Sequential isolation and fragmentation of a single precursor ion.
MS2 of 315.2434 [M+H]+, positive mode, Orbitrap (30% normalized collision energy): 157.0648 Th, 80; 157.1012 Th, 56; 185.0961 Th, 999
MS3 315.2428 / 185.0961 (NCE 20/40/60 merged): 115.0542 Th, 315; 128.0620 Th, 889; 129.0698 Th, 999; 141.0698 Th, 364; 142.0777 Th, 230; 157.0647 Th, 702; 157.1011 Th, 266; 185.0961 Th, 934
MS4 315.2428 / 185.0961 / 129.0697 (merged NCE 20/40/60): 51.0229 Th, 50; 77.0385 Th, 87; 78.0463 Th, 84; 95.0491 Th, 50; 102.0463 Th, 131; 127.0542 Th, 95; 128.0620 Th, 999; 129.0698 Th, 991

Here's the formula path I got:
C20H31N2O+, minus C7H18N2 gives C13H13O+, minus C3H4O gives C10H9+
Q: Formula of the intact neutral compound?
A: C20H30N2O
Q: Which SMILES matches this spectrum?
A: O(CC)c1ccc2ccccc2c1CNCCCN(CC)CC
